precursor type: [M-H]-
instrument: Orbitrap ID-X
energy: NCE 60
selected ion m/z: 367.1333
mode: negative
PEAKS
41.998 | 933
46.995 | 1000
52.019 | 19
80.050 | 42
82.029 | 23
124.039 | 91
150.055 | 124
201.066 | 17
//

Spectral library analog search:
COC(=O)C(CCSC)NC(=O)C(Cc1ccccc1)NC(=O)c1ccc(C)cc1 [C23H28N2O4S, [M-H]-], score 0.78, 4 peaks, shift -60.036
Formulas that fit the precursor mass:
C17H24N2O5S (0.0 ppm), C20H29ClS2 (+1.8 ppm), C8H24ClF2N8O2P (-2.9 ppm), C13H18ClFN10 (+4.7 ppm); 52 CHNOPSFCl formulas within 5 ppm
Q: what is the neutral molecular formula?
C17H24N2O5S
Give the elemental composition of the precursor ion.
C17H23N2O5S-
Which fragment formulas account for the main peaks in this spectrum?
46.995 CH3S-; 41.998 CNO-
Do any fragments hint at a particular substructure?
41.998 = cyanate
Output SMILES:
COC(=O)C(CCSC)NC(=O)CCNC(=O)c1cccc(OC)c1
